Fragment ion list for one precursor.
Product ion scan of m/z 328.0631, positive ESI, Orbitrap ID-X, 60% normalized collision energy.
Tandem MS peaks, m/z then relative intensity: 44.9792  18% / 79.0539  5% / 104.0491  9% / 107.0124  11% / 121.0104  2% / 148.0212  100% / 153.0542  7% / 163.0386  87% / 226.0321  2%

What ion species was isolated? [M+H]+
Determine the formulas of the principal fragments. 163.0386 C9H7O3+; 148.0212 C8H6NS+; 107.0124 C6H3O2+
Which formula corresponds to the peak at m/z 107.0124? C6H3O2+
Formula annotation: C17H13NO4S
Key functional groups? ester, benzene ring, thiazole
SMILES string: O=C(OCc1nc2ccccc2s1)c1ccc2c(c1)OCCO2
